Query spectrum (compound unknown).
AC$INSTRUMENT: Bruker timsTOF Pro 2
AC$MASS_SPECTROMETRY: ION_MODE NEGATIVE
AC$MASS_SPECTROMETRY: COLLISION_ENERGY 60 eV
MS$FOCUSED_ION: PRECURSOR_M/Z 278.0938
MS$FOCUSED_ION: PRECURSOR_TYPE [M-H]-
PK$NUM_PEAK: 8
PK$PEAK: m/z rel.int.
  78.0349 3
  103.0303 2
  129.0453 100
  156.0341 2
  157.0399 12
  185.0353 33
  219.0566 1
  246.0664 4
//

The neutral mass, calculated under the [M-H]- assumption, is 278.0938 + 1.0073 = 279.1011 Da.
Candidate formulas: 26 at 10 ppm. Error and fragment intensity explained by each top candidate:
C7H15FN7O2P +0.7 ppm, 100%
C16H13N3O2 +1.1 ppm, 100%
C9H13N9S -1.4 ppm, 98%
C13H14FN3O3 -3.0 ppm, 100%
C9H10FN9O +6.6 ppm, 100%
The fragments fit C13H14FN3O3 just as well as C16H13N3O2, but the true formula is C16H13N3O2 (+1.1 ppm, RDBE 12).
Going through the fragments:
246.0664 C15H8N3O-, loss of methanol (CH4O)
185.0353 C10H5N2O2-, loss of C6H7N
157.0399 C9H5N2O-, loss of C7H7NO
129.0453 C8H5N2-, loss of C8H7NO2
Q: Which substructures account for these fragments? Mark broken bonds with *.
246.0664 *c1ccc(NC(=O)c2cccnc2)c2cccnc12
185.0353 *Oc1ccc(NC(*)=O)c2cccnc12
157.0399 *Nc1ccc(O*)c2ncccc12
We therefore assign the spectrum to COc1ccc(NC(=O)c2cccnc2)c2cccnc12, a compound of formula C16H13N3O2.
